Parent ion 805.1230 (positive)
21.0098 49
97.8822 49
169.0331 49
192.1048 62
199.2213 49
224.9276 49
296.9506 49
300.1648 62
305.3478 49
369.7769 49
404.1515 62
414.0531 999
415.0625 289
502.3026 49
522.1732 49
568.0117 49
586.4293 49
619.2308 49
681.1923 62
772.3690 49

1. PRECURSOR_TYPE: [2M+Na]+
2. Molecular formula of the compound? C17H17N3O4S2
3. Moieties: methoxy; sulfonamide; benzene ring; pyrrolidine; thiophene
4. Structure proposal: COc1ccc(-c2noc(C3CCCN3S(=O)(=O)c3cccs3)n2)cc1
5. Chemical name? 3-(4-methoxyphenyl)-5-[1-(thiophene-2-sulfonyl)pyrrolidin-2-yl]-1,2,4-oxadiazole
6. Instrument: Bruker timsTOF Pro 2
7. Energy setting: 40 eV
8. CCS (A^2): 251.9
